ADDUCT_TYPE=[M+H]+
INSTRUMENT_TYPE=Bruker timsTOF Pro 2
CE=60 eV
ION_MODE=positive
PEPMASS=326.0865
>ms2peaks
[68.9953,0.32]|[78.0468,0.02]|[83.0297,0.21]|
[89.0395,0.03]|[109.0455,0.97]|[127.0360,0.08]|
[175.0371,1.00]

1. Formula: C13H10F3N5O2
2. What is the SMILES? n1(C)ncc2c(=O)n(Cc3ccc(OC(F)(F)F)cc3)nnc21
